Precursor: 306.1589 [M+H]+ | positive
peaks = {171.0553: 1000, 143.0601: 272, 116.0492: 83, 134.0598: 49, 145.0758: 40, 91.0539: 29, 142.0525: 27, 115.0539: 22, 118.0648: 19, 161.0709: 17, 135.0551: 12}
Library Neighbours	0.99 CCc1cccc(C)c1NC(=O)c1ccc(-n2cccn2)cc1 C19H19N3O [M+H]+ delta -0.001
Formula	C19H19N3O
Rdbe	12
Smiles	CC(C)c1cccc(NC(=O)c2ccc(-n3cccn3)cc2)c1
Instrument	Orbitrap ID-X
Collision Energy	60% (normalized)
